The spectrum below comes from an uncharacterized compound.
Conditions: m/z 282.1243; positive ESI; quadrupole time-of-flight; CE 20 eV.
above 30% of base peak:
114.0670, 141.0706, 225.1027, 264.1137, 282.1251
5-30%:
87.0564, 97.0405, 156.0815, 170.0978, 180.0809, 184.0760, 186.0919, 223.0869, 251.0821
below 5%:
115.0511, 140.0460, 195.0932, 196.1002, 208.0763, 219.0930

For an [M+H]+ ion, the uncharged species has mass 282.1243 - 1.0073 = 281.1170 Da.
Neutral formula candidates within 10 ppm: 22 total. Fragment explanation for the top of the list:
C8H17ClFN7O +1.1 ppm, 93%
C7H17FN7O2P +1.7 ppm, 99%
C13H16FN3O3 -1.9 ppm, 90%
C16H15N3O2 +2.1 ppm, 99%
C9H12FN9O +7.6 ppm, 96%
Tied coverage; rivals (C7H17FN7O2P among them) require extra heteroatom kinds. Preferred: C16H15N3O2, +2.1 ppm, RDBE 11.
Peak-by-peak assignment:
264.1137 C16H14N3O+, loss of water (H2O)
225.1027 C14H13N2O+, loss of C2H3NO
141.0706 C11H9+, loss of C5H7N3O2
114.0670 C4H8N3O+, loss of C12H8O
97.0405 C4H5N2O+, loss of C12H11NO
Match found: C16H15N3O2 / n1c(CC(=O)NC)noc1Cc1ccc2ccccc2c1
